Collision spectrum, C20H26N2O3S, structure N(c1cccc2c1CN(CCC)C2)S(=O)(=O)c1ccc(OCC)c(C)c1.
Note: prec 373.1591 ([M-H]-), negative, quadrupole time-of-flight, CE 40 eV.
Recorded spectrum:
Abundant | 189.104	280.158	279.151
Less abundant | 107.051 [C7H7O-]	237.103	172.100	373.160 [C20H25N2O3S-]	210.092	122.038	235.089	236.063	143.062 [C9H7N2-]	106.043 [C7H6O-]	199.043 [C9H11O3S-]	170.005
Low abundance | 223.101	278.142
Collision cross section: 198.0
